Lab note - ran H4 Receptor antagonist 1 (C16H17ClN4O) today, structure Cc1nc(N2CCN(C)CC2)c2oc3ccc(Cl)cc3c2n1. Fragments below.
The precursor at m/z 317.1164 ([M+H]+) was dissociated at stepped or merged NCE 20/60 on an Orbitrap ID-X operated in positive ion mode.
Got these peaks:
42.0338 63 C2H4N+
58.0650 67 C3H8N+
84.0807 100 C5H10N+
192.0214 67
193.0167 37
217.0167 644 C11H6ClN2O+
219.0325 344 C11H8ClN2O+
220.0278 51
232.0404 43
233.0482 196
260.0589 844 C13H11ClN3O+
317.1163 999 C16H18ClN4O+
